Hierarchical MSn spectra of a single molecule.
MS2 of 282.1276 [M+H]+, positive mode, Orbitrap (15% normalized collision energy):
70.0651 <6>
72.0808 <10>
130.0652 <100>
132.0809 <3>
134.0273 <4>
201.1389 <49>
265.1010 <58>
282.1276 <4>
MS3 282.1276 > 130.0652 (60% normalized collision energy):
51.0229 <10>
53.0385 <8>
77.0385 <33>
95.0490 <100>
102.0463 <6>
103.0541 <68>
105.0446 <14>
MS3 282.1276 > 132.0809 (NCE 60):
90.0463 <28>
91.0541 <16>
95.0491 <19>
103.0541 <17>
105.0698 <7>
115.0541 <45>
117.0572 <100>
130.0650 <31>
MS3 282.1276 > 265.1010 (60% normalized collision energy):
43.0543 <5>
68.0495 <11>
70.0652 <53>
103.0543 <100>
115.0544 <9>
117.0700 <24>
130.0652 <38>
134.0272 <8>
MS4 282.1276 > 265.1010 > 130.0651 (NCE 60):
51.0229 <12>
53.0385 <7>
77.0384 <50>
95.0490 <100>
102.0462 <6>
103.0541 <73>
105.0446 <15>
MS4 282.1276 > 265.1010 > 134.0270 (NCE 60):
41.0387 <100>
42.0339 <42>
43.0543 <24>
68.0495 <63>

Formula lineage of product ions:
C13H20N3O2S+ -(C4H12N2O2S)-> C9H8N+
C13H20N3O2S+ -(C4H10N2O2S)-> C9H10N+
C13H20N3O2S+ -(H3N)-> C13H17N2O2S+ -(C4H9NO2S)-> C9H8N+
C13H20N3O2S+ -(H3N)-> C13H17N2O2S+ -(C9H9N)-> C4H8NO2S+
Elemental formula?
C13H19N3O2S
Output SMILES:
C1CCCN1S(=O)(=O)NC1Cc2ccccc2C1N
